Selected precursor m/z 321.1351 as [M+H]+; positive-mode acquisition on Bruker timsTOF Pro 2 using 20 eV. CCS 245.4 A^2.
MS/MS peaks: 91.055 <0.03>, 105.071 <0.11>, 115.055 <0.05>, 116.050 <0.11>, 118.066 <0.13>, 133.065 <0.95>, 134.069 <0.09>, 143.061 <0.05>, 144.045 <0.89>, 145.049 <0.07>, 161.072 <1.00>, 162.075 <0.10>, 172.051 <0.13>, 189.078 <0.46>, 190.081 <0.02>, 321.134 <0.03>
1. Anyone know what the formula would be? C18H16N4O2
2. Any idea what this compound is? N-[(1S,2R)-2-hydroxy-2,3-dihydro-1H-inden-1-yl]-2-(1H-1,2,3-triazol-1-yl)benzamide
3. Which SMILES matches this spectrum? O=C(NC1c2ccccc2CC1O)c1ccccc1-n1ccnn1
